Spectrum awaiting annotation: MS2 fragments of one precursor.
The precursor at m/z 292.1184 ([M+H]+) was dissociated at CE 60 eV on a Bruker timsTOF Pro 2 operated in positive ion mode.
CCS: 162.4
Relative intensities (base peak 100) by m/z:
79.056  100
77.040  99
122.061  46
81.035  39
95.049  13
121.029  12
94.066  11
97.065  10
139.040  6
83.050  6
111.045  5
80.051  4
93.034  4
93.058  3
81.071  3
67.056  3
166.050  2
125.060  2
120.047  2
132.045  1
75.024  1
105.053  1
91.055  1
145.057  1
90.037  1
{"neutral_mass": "291.1107", "precursor_ion": "C15H18NO5+", "fragments": "122.061 C7H8NO+; 79.056 C6H7+; 77.040 C6H5+", "formula": "C15H17NO5", "rdbe": "8", "groups": "carboxylic acid, amide, furan", "smiles": "O=C(O)C1c2ccoc2CCN1C(=O)C1CC2CCC1O2"}
